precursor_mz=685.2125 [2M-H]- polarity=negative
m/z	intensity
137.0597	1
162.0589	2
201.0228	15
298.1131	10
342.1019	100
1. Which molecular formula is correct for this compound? C15H21NO6S
2. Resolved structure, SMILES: COc1cc(OC)cc(S(=O)(=O)N2CCC(C(=O)O)C(C)C2)c1
3. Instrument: Bruker timsTOF Pro 2
4. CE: stepped 20/40/60 eV
5. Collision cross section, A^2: 241.0
